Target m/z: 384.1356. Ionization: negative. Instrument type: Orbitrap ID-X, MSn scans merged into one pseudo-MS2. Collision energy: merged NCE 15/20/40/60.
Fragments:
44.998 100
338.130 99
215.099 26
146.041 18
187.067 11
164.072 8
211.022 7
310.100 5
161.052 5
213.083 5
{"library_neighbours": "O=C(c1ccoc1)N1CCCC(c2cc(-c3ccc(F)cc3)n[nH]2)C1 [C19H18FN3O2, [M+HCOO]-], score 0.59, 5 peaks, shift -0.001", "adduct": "[M+HCOO]-", "neutral_mass": "339.1383", "candidate_formulas": "C16H22ClF4N (-0.9 ppm), C19H18FN3O2 (-2.7 ppm), C13H23ClF5NO (-4.2 ppm); 27 CHNOPSFCl formulas within 5 ppm", "formula": "C19H18FN3O2", "precursor_ion": "C20H19FN3O4-", "neutral_losses": "CH2O2 (formic acid from the adduct) to 338.130", "smiles": "O=C(NCc1ccco1)C1CCCN1c1ccnc2c(F)cccc12"}
